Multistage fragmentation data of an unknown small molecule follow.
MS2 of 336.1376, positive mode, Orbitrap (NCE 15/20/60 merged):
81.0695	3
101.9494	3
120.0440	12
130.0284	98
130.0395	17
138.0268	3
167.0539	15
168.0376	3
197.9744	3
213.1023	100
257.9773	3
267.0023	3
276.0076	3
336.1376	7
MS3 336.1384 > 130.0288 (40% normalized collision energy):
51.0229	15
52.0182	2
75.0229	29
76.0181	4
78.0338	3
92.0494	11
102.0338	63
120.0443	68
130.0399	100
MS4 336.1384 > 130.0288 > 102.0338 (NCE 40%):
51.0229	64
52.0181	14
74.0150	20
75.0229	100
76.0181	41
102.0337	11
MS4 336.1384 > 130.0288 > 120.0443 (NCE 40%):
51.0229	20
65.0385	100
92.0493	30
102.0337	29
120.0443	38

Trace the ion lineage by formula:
C16H22N3O3S+ -(C8H18N2O2S)-> C8H4NO+ -(CO)-> C7H4N+
Which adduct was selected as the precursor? [M+H]+
Neutral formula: C16H21N3O3S
What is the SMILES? CCS(=O)(=O)N(C)C1CCN(C(=O)c2cccc(C#N)c2)CC1
